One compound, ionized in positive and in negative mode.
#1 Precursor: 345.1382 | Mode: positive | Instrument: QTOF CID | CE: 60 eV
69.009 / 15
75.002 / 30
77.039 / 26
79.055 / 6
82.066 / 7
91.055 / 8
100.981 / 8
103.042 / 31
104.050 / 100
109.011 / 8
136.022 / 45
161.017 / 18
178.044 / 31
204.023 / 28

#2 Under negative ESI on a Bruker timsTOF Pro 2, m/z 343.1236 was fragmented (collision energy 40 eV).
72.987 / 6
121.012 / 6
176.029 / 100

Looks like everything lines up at 344.1309 from 345.1382 as [M+H]+; 344.1309 from 343.1236 as [M-H]- neutral.
{"formula": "C17H20N4O2S", "fragments": "from the [M-H]- precursor, 176.029 C8H6N3S-", "smiles": "O=C(Nc1nnc(-c2ccccc2)s1)NC1(C2CCCCO2)CC1"}
